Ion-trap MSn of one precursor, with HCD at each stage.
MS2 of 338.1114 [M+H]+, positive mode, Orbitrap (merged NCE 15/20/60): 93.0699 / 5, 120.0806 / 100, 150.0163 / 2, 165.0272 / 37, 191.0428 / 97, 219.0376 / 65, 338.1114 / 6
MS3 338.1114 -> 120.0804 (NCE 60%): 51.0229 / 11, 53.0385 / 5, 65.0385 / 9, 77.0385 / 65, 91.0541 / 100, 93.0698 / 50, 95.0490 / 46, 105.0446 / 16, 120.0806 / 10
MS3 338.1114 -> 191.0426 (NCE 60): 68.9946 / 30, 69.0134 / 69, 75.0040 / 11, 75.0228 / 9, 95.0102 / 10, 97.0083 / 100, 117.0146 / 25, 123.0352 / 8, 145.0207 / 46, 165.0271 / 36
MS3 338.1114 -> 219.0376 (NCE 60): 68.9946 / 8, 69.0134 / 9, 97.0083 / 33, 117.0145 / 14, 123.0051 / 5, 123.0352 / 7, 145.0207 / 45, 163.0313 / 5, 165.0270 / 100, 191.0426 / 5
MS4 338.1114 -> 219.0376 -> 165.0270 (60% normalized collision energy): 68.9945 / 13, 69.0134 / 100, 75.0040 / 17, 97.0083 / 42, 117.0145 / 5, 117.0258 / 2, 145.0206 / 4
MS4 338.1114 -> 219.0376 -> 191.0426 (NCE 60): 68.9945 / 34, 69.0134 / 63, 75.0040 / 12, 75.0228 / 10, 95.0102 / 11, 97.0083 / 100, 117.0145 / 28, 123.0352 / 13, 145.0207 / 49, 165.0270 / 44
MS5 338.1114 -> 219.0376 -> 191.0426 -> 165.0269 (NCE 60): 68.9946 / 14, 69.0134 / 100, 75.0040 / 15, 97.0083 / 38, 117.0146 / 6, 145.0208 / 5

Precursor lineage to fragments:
C16H15F3N3O2+ -(C8H5F3N2O2)-> C8H10N+
C16H15F3N3O2+ -(C9H9NO)-> C7H6F3N2O+
C16H15F3N3O2+ -(C8H9N)-> C8H6F3N2O2+ -(C3H2O)-> C5H4F3N2O+
C16H15F3N3O2+ -(C8H9N)-> C8H6F3N2O2+ -(CO)-> C7H6F3N2O+ -(C2H2)-> C5H4F3N2O+
Proposed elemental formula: C16H14F3N3O2
Molecular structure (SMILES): CC(C(=O)N1Cc2ccccc2C1)n1nc(C(F)(F)F)ccc1=O
